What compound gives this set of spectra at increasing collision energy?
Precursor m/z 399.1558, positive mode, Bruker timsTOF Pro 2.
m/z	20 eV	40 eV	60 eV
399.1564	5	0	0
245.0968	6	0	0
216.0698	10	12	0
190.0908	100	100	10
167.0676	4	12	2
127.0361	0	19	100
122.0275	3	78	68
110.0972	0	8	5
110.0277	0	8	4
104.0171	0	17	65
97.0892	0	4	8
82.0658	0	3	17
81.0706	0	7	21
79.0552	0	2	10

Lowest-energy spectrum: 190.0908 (C8H16NO2S+) on top. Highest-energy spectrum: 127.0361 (C7H5F2+) on top.
Adduct: [M+H]+
Fragments: 216.0698 C9H14NO3S+, 190.0908 C8H16NO2S+, 167.0676 C10H9F2+, 127.0361 C7H5F2+, 122.0275 C3H8NO2S+, 104.0171 C3H6NOS+, 82.0658 C5H8N+, 81.0706 C6H9+
Formula: C19H24F2N2O3S
Smiles: O=C(NCC1CC1c1c(F)cccc1F)N1CCC2(CCC2)S(=O)(=O)CC1
